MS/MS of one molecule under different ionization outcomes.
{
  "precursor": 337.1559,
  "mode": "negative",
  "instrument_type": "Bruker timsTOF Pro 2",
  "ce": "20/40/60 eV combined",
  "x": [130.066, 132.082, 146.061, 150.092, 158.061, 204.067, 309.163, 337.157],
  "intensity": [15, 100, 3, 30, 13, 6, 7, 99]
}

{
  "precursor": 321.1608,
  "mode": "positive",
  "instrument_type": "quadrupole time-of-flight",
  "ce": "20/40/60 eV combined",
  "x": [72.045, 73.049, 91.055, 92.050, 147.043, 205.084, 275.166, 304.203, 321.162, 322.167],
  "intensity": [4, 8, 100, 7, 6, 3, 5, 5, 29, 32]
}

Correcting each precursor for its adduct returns 338.1632 from 337.1559 as [M-H]-; 338.1641 from 321.1608 as [M+H-H2O]+.
{"formula": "C20H22N2O3", "fragments": "from the [M+H-H2O]+ precursor, 147.043 C9H7O2+; 92.050 C6H6N+; 91.055 C7H7+; 72.045 C3H6NO+", "smiles": "O=C(Nc1ccc2c(c1)CCC2)C(=O)N(CCO)Cc1ccccc1"}
